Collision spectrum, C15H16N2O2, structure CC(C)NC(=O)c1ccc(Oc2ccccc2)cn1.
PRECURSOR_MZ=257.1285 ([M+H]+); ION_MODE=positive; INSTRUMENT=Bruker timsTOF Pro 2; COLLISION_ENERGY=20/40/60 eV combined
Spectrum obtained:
Peak: 115.0546 / 100
Peak: 170.0604 / 89 <C11H8NO+>
Peak: 198.0563 / 79 <C12H8NO2+>
Peak: 197.0714 / 33 <C12H9N2O+>
Peak: 257.1288 / 21 <C15H17N2O2+>
Peak: 140.0498 / 13 <C10H6N+>
Peak: 142.0656 / 10 <C10H8N+>
Peak: 215.0819 / 8 <C12H11N2O2+>
Peak: 77.0392 / 7 <C6H5+>
Peak: 188.0710 / 7
Peak: 89.0390 / 6
Peak: 152.0498 / 6 <C11H6N+>
Peak: 216.0694 / 5
